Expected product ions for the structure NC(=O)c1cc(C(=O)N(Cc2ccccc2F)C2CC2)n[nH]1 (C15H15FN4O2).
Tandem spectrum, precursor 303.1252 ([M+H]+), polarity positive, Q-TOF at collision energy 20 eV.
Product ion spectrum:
strong (>30%): 109.045 286.099
medium (5-30%): 149.077 138.030 166.104 229.042
weak (<5%): 303.125 150.030 121.004 167.058
CCS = 167.9
